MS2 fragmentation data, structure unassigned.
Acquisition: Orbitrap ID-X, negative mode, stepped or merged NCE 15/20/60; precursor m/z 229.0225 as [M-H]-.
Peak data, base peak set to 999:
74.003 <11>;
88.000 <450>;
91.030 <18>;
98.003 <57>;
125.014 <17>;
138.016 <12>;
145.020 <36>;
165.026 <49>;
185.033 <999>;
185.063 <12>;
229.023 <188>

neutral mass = 230.0303
precursor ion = C9H4F3N2O2-
fragments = 185.033 C8H4F3N2-, 165.026 C8H3F2N2-, 145.020 C8H2FN2-, 98.003 C7N-
neutral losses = CO2 (carbon dioxide) to 185.033
formula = C9H5F3N2O2
rdbe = 7
groups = carboxylic acid, pyridine, imidazole, trifluoromethyl
name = 2-(trifluoromethyl)imidazo[1,2-a]pyridine-6-carboxylic acid
smiles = O=C(O)c1ccc2nc(C(F)(F)F)cn2c1
